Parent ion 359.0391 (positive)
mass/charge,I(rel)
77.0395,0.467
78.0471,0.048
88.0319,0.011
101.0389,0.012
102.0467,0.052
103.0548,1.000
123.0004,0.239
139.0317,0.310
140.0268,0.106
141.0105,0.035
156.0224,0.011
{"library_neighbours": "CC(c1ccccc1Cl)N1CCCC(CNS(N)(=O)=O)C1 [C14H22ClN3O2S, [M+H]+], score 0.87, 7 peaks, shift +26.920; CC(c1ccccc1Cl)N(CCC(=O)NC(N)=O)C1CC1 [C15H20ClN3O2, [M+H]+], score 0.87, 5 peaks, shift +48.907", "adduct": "[M+H]+", "neutral_mass": "358.0310", "candidate_formulas": "C15H16Cl2N2O2S (+2.4 ppm), C10H6F3N8O2P (+4.1 ppm), C16H14ClF2O3P (-5.3 ppm); 168 CHNOPSFCl formulas within 10 ppm", "formula": "C15H16Cl2N2O2S", "fragments": "140.0268 C7H7ClN+, 139.0317 C6H7N2S+, 103.0548 C8H7+, 102.0467 C8H6+, 77.0395 C6H5+", "rdbe": "8", "smiles": "c1ccc(Cl)cc1C(C)NCc1ccc(S(N)(=O)=O)c(Cl)c1", "name": "2-chloro-4-({[1-(3-chlorophenyl)ethyl]amino}methyl)benzene-1-sulfonamide", "instrument": "Bruker timsTOF Pro 2", "collision_energy": "60 eV", "ccs": "187.2"}
